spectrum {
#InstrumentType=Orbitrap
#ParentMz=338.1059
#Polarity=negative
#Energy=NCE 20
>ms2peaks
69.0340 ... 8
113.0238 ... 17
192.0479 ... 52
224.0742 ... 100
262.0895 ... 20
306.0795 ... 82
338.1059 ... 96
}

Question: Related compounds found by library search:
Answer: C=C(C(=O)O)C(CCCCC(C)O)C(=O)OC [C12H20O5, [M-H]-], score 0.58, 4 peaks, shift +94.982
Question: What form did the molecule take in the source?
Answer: [M-H]-
Question: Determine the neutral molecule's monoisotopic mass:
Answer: 339.1140
Question: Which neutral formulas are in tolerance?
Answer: C17H14FN5O2 (+0.1 ppm), C10H22N5O4PS (+0.5 ppm), C16H21NO5S (-2.6 ppm), C20H13N5O (+3.4 ppm); 32 CHNOPSFCl formulas within 5 ppm
Question: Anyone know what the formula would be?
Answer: C16H21NO5S
Question: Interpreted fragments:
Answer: 306.0795 C15H16NO4S-; 262.0895 C14H16NO2S-; 224.0742 C11H14NO2S-; 192.0479 C10H10NOS-; 113.0238 C5H5O3-; 69.0340 C4H5O-
Question: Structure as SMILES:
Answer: COC(=O)c1c(NC(=O)CCCC(=O)O)sc2c1CCCCC2
